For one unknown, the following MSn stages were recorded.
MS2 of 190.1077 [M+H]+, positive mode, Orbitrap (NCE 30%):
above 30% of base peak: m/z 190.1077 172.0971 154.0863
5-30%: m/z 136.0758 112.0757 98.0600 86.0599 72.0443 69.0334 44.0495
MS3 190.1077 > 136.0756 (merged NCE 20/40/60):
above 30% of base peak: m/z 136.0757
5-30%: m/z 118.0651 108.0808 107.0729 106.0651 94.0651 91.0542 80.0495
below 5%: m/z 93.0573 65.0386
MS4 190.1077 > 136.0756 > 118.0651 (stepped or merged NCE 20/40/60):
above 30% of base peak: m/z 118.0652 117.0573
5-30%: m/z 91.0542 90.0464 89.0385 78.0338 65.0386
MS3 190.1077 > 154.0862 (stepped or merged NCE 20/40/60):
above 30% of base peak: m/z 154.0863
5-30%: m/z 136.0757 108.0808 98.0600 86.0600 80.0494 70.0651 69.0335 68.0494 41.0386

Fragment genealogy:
C8H16NO4+ -(H6O3)-> C8H10NO+ -(H2O)-> C8H8N+
C8H16NO4+ -(H4O2)-> C8H12NO2+
- Determine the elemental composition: C8H15NO4
- Natural-product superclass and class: Alkaloids / Lysine alkaloids
- Compound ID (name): castanospermine
- Proposed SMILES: OC1CN2CCC(O)C2C(O)C1O
